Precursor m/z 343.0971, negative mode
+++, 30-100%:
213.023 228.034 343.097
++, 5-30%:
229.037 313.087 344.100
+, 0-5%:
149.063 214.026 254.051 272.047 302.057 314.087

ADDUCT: [M-H]-
FORMULA: C14H20N2O6S
PRECURSOR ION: C14H19N2O6S-
NEUTRAL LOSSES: CH2O (formaldehyde) to 313.087
SMILES: c1c(S(=O)(=O)NCCCC(=O)NOC)ccc2c1OCCCO2
INSTRUMENT: Bruker timsTOF Pro 2
COLLISION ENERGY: 20 eV
CCS: 172.0
